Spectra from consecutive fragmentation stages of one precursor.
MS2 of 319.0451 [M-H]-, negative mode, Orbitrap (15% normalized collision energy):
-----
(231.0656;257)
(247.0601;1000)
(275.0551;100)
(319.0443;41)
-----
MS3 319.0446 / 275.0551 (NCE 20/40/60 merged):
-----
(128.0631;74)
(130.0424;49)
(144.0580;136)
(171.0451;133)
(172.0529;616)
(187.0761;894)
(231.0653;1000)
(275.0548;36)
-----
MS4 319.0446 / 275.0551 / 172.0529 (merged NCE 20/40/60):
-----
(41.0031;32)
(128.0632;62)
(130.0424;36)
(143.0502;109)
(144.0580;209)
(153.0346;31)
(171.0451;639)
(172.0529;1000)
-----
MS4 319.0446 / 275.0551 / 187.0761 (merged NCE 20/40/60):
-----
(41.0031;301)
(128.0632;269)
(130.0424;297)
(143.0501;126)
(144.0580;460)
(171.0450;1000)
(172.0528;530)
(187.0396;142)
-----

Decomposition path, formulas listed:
C15H11O8-, minus CO2 gives C14H11O6-, minus C2O4 gives C12H11O2-
Formula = C15H12O8
Name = alternarian acid
Smiles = COc1cc(O)c(C(=O)O)c(-c2c(C)cc(C(=O)O)oc2=O)c1
